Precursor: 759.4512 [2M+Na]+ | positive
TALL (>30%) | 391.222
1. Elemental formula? C20H28N6O
2. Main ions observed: 391.222 C20H28N6NaO+
3. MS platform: Bruker timsTOF Pro 2
4. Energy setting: 60 eV
5. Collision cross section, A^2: 266.9
